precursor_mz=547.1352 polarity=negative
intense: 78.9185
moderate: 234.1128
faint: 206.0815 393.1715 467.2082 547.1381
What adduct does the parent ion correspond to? [M-H]-
From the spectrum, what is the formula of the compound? C28H29BrN4O3
Which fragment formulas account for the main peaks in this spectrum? 467.2082 C28H27N4O3-, 234.1128 C13H16NO3-, 78.9185 Br-
Class-specific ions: 78.9185 = bromide
How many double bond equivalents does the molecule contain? 16
Structure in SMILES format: CCOC(=O)C(Cc1ccc(Nc2nccc3ccncc23)cc1)NC1=C(Br)C(=O)C12CCCCC2
Proper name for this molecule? Zaurategrast ethyl ester
Which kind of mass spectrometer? Orbitrap ID-X
Energy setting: NCE 20
